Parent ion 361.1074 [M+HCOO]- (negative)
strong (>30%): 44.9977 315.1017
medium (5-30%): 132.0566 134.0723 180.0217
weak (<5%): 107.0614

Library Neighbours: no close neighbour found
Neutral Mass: 316.1091
Candidate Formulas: C16H17ClN4O (+0.3 ppm), C9H16F4N6S (-0.4 ppm), C15H17N4O2P (+0.9 ppm), C19H18F2S (-1.7 ppm); 28 CHNOPSFCl formulas within 5 ppm
Formula: C16H17ClN4O
Precursor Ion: C17H18ClN4O3-
Smiles: CC(NC(=O)N1CCc2nccnc2C1)c1cccc(Cl)c1
Instrument: Orbitrap ID-X, MSn scans merged into one pseudo-MS2
Collision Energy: NCE 15/20/40/60 merged
